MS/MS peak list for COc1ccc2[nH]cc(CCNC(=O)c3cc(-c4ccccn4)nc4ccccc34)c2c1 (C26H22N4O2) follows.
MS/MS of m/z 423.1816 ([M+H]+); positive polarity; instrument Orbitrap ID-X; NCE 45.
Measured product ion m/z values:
143.0732 28 [C10H9N+] / 159.0677 189 [C10H9NO+] / 160.0753 22 [C10H10NO+] / 165.0547 26 / 174.0913 999 [C11H12NO+] / 205.0761 898 [C14H9N2+] / 206.0836 61 [C14H10N2+] / 207.0915 55 [C14H11N2+] / 233.0709 485 [C15H9N2O+] / 250.0974 374 [C15H12N3O+] / 262.0974 154 [C16H12N3O+] / 276.1139 23 [C17H14N3O+] / 406.1531 27 [C26H20N3O2+] / 423.1808 140 [C26H23N4O2+]
